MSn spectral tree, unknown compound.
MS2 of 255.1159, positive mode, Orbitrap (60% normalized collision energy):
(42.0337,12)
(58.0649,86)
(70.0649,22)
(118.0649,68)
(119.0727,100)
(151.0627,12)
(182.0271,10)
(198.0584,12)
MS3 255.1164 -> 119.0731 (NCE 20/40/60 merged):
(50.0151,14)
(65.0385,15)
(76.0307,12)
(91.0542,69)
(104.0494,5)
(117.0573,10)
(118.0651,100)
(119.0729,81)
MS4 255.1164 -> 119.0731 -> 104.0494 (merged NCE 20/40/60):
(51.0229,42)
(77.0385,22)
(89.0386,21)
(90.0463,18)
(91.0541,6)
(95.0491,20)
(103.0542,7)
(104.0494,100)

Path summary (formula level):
C12H19N2O2S+ -(C4H10NO2S)-> C8H9N+ -(CH3)-> C7H6N+
1. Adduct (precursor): [M+H]+
2. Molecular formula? C12H18N2O2S
3. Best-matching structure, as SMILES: CN1CCN(c2ccc(S(C)(=O)=O)cc2)CC1
